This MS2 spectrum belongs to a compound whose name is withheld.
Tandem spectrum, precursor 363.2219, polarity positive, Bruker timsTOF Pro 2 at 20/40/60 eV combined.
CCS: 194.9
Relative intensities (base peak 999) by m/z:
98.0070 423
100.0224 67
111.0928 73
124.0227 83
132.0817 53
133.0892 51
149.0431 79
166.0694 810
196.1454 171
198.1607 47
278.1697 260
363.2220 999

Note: [M+H]+ assumed; M = 363.2219 - 1.0073 = 362.2146 Da.
Within 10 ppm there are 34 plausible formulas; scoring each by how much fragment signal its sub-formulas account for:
C16H31FN4O2S -1.5 ppm, 81%
C19H30N4OS +1.6 ppm, 100%
C12H27FN10S +5.9 ppm, 100%
The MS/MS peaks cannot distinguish C19H30N4OS from C12H27FN10S. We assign C19H30N4OS (+1.6 ppm error, RDBE 7).
What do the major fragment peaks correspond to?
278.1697 C15H24N3S+, loss of C4H7NO
196.1454 C10H18N3O+, loss of C9H13NS
166.0694 C9H12NS+, loss of C10H19N3O
124.0227 C6H6NS+, loss of C13H25N3O
98.0070 C4H4NS+, loss of C15H27N3O
Fragment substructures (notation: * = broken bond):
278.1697 *C(C)N1CCN(Cc2cnc(C3CCCC3)s2)CC1
196.1454 *N1CCN(C(C)C(=O)NC2CC2)CC1
166.0694 *Cc1cnc(C2CCCC2)s1
98.0070 *Cc1cnc(*)s1
Annotated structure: 2-{4-[(2-cyclopentyl-1,3-thiazol-5-yl)methyl]piperazin-1-yl}-N-cyclopropylpropanamide (C19H30N4OS), CC(C(=O)NC1CC1)N1CCN(Cc2cnc(C3CCCC3)s2)CC1
